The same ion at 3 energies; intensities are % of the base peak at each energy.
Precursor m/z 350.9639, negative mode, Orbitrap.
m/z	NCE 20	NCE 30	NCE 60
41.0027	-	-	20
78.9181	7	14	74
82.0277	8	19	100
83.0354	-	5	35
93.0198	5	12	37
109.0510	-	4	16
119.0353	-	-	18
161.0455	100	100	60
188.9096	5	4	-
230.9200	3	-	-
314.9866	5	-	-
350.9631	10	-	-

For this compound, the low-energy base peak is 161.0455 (C7H5N4O-) and the high-energy base peak is 82.0277 (C2H2N4-).
Precursor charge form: [M-H]-. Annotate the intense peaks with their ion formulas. 161.0455 C7H5N4O-, 83.0354 C2H3N4-, 82.0277 C2H2N4-, 78.9181 Br-. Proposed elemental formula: C13H10BrClN4O. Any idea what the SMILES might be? c1(-c2ccc(Br)cc2Cl)ccc(CNc2ncn[nH]2)o1.
